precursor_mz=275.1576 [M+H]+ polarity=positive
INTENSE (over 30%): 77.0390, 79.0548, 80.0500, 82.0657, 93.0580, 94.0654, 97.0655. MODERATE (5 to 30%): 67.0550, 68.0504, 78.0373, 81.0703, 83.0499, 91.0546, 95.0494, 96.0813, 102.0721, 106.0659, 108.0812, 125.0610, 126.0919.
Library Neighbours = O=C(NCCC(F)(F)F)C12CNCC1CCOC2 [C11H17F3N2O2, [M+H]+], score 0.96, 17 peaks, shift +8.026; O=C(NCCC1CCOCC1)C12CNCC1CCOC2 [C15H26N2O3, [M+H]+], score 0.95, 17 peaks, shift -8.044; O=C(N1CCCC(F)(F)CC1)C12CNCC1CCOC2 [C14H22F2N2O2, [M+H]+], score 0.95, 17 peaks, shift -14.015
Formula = C13H20F2N2O2
Smiles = FC1(F)CCCN(C(=O)C23CNCC2CCOC3)C1
Instrument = Bruker timsTOF Pro 2
Collision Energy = 60 eV
Ccs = 159.1
